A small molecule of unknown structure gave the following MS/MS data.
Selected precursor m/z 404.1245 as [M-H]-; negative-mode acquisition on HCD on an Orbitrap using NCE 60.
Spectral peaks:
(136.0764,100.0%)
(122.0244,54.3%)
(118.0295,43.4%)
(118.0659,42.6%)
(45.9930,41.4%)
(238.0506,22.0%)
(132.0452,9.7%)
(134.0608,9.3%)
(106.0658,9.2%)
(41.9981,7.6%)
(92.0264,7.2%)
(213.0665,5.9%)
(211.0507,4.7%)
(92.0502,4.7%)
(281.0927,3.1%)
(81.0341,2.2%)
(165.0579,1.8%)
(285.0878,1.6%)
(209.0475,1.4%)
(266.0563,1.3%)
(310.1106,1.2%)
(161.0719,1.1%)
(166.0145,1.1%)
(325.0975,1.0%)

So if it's [M-H]-, the molecule itself is 404.1245 + 1.0073 = 405.1318 Da.
Tolerance 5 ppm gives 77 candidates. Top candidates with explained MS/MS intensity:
C17H20ClN7O3 +0.4 ppm, 99%
C12H17F2N9O5 -0.7 ppm, 99%
C22H19N3O5 -1.7 ppm, 100%
Candidate C22H19N3O5 preferred (-1.7 ppm, RDBE 15); candidates such as C17H20ClN7O3 achieve the same coverage only with more heteroatom kinds.
My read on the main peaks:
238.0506 C14H8NO3-, loss of C8H10N2O2
136.0764 C8H10NO-, loss of C14H8N2O4
134.0608 C8H8NO-, loss of C14H10N2O4
132.0452 C8H6NO-, loss of C14H12N2O4
122.0244 C6H4NO2-, loss of C16H14N2O3
118.0659 C8H8N-, loss of C14H10N2O5
118.0295 C7H4NO-, loss of C15H14N2O4
106.0658 C7H8N-, loss of C15H10N2O5
45.9930 NO2-, loss of C22H18N2O3
Structure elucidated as O=C(Nc1ccccc1C(=O)Nc1ccc(CCO)cc1)c1ccc([N+](=O)[O-])cc1; its formula is C22H19N3O5.
